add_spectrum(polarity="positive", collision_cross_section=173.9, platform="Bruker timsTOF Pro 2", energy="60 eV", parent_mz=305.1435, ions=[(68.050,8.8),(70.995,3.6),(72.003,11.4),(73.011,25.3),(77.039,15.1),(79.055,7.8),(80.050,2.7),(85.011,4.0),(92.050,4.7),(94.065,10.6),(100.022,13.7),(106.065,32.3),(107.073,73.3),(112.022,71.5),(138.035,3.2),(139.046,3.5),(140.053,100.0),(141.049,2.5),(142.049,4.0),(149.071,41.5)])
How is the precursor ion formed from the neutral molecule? [M+H]+. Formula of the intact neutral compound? C15H20N4OS. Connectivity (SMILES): CCC(NC(=O)NCc1ccc(C)nc1)c1nc(C)cs1. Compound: 3-[1-(4-methyl-1,3-thiazol-2-yl)propyl]-1-[(6-methylpyridin-3-yl)methyl]urea.
